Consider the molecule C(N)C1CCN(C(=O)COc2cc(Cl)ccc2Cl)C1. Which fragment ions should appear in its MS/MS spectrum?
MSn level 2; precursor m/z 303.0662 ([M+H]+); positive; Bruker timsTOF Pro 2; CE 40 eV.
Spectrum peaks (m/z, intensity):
strong: 83.0736,82.0657,112.0762,174.9718
medium: 146.9771,125.0841,110.9999,144.9615,97.0890,68.0500,110.0618
Ion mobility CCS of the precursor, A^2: 165.2
